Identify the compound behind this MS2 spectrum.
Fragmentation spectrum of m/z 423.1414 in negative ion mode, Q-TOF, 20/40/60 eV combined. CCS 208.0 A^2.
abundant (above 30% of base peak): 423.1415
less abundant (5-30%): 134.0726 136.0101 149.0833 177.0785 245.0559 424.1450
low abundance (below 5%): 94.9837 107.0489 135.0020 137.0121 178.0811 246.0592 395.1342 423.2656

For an [M-H]- ion, the uncharged species has mass 423.1414 + 1.0073 = 424.1487 Da.
Of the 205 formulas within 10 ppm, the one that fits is C21H21FN6OS (+1.2 ppm, RDBE 14).
Major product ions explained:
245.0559 C13H10FN2S-, loss of C8H10N4O
177.0785 C8H9N4O-, loss of C13H11FN2S
149.0833 C7H9N4-, loss of C14H11FN2OS
134.0726 C7H8N3-, loss of C14H12FN3OS
Interpreted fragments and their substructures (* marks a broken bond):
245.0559 *c1cc2c(C)nn(Cc3ccc(F)cc3)c2s1
177.0785 *C(=O)N1CCCCC1c1nc[nH]n1
149.0833 *N1CCCCC1c1nc[nH]n1
134.0726 *CCCCC(*)c1nc[nH]n1
These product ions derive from Cc1nn(Cc2ccc(F)cc2)c2sc(C(=O)N3CCCCC3c3nc[nH]n3)cc12, molecular formula C21H21FN6OS.
